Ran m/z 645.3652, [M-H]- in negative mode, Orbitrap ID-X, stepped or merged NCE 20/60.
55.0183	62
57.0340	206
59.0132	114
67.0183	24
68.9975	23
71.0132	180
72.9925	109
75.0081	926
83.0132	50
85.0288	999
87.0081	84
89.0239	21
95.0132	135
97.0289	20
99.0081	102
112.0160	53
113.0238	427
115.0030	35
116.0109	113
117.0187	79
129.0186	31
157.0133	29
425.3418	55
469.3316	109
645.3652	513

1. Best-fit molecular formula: C36H54O10
2. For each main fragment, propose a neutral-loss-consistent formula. 113.0238 C5H5O3-; 85.0288 C4H5O2-; 75.0081 C2H3O3-
3. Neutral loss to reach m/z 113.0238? C31H48O7
4. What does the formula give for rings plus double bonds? 10
5. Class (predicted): Lipids and lipid-like molecules > Prenol lipids
6. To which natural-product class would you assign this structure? Terpenoids > Triterpenoids > Oleanane triterpenoids
7. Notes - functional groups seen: carboxylic acid, ketone, alcohol, glycoside
8. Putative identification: Monoglucuronylglycyrrhetinic acid
9. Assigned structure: CC1(C(=O)O)CCC2(C)CCC3(C)C(=CC(=O)C4C5(C)CCC(OC6OC(C(=O)O)C(O)C(O)C6O)C(C)(C)C5CCC43C)C2C1
10. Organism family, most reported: Fabaceae
